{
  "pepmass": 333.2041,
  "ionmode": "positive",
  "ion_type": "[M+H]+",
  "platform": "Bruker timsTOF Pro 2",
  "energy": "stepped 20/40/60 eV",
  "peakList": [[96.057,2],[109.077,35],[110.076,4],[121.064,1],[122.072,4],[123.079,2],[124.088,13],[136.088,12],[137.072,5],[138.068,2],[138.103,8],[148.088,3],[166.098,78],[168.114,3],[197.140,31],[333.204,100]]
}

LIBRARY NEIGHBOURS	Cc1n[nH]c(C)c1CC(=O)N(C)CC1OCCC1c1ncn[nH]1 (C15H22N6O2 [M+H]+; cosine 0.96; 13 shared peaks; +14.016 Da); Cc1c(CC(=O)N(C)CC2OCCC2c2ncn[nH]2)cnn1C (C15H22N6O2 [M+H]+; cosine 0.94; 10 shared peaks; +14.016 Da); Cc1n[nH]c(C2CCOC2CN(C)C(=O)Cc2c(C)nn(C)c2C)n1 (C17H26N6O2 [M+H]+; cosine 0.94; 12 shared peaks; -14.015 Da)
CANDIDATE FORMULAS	C13H25FN6O3 (-1.2 ppm), C16H24N6O2 (+2.3 ppm), C14H29N4O3P (-2.7 ppm), C13H28N6O2S (-7.9 ppm), C16H26F6 (+8.9 ppm); 28 CHNOPSFCl formulas within 10 ppm
FORMULA	C16H24N6O2
FRAGMENTS	197.140 C9H17N4O+, 166.098 C8H12N3O+, 138.103 C7H12N3+, 137.072 C7H9N2O+, 136.088 C7H10N3+, 124.088 C6H10N3+, 122.072 C6H8N3+, 109.077 C6H9N2+
SMILES	C(=O)(Cc1c(C)n[nH]c1C)N(C)CC1OCCC1c1nc(C)n[nH]1
